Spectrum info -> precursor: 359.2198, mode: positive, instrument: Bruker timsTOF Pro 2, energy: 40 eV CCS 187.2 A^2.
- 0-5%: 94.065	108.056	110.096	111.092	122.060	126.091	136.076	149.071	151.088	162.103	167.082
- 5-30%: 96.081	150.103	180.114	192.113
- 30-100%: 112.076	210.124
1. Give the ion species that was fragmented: [M+H]+
2. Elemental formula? C18H26N6O2
3. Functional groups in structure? alcohol, tertiary amine, piperidine
4. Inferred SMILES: Cc1noc(CC2(O)CCCN(Cc3nnc(C4CC4)n3C3CC3)C2)n1
